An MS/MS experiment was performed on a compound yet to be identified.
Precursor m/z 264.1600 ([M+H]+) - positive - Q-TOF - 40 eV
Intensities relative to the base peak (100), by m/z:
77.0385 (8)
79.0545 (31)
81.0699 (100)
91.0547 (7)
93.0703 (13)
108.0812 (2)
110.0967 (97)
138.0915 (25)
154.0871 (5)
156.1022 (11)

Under [M+H]+, neutral M equals 264.1600 - 1.0073 = 263.1527 Da.
My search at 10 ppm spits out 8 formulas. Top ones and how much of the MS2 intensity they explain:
C15H21NO3 +2.2 ppm, 100%
C9H22N5O2P +6.1 ppm, 95%
C8H18FN7O2 +8.1 ppm, 95%
Since C15H21NO3 explains more fragment intensity than any rival, it was chosen (+2.2 ppm, RDBE 6).
Working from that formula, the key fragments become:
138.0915 C8H12NO+, loss of C7H10O2
110.0967 C7H12N+, loss of C8H10O3
93.0703 C7H9+, loss of C8H13NO3
81.0699 C6H9+, loss of C9H13NO3
79.0545 C6H7+, loss of C9H15NO3
The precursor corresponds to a C15H21NO3 species with structure O=C(C1CC2CC2C1)N1CC2CCCC2(C(=O)O)C1.
